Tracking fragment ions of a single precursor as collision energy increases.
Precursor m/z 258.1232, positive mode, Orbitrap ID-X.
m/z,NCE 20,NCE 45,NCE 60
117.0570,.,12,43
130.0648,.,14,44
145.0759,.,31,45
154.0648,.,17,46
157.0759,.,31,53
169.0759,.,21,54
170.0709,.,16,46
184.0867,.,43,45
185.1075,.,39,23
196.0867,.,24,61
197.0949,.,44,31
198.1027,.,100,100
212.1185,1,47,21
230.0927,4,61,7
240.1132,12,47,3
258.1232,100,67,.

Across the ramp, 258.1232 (C14H16N3O2+) is the base peak at the low end and 198.1027 (C12H12N3+) at the high end.
Adduct: [M+H]+
Formula: C14H15N3O2
Smiles: Cn1nc(C2CC2)c2c(C(=O)O)cc(C3CC3)nc21
